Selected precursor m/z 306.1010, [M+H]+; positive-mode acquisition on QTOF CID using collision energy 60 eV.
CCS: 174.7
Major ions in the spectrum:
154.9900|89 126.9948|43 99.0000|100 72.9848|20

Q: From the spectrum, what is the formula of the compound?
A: C15H16ClN3O2
Q: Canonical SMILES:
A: CC(C)Oc1ccc(C(=O)NCc2cccnn2)c(Cl)c1
